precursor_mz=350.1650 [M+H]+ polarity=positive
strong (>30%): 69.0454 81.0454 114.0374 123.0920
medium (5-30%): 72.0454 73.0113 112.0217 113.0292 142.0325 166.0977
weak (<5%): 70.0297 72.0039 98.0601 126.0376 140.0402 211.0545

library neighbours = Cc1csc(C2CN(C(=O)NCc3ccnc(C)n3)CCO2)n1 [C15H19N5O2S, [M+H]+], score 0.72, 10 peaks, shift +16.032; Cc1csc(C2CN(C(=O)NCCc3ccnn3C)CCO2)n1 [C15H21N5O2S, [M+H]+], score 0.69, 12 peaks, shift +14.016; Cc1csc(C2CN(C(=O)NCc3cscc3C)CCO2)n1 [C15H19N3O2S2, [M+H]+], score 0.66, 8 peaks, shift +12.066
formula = C16H23N5O2S
precursor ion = C16H24N5O2S+
fragments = 166.0977 C8H12N3O+; 123.0920 C7H11N2+; 114.0374 C5H8NS+; 113.0292 C5H7NS+; 112.0217 C5H6NS+; 81.0454 C4H5N2+; 72.0454 C3H6NO+; 69.0454 C3H5N2+
groups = urea, morpholine, pyrazole, thiazole
smiles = Cc1csc(C2CN(C(=O)NCC(C)Cn3cccn3)CCO2)n1
instrument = Bruker timsTOF Pro 2
collision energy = 60 eV
ccs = 178.9
